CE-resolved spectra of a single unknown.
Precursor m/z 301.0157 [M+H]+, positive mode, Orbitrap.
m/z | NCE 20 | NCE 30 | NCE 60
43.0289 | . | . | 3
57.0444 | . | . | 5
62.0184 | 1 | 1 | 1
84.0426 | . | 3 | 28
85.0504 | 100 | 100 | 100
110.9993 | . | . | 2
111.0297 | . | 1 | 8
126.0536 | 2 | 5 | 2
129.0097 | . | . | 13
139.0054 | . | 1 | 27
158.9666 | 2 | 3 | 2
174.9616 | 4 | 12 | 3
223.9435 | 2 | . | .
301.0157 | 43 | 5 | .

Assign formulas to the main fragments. 174.9616 C6H4ClO2S+, 85.0504 C2H5N4+, 84.0426 C2H4N4+
Provide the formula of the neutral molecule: C10H9ClN4O3S
Give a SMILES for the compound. O=C(CS(=O)(=O)c1ccc(Cl)cc1)Nc1ncn[nH]1
